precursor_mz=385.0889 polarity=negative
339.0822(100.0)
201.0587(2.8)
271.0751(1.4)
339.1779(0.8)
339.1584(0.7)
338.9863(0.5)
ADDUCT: [M+HCOO]-
NEUTRAL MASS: 340.0902
FORMULA: C15H15ClF2N4O
FRAGMENTS: 339.0822 C15H14ClF2N4O-
NEUTRAL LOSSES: CH2O2 (formic acid from the adduct) to 339.0822
SMILES: Clc1ccc(C2CN(C(=O)Nc3cnn(C)c3C(F)F)C2)cc1
NAME: 3-(4-chlorophenyl)-N-[5-(difluoromethyl)-1-methyl-1H-pyrazol-4-yl]azetidine-1-carboxamide
INSTRUMENT: Orbitrap ID-X
COLLISION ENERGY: 15% (normalized)
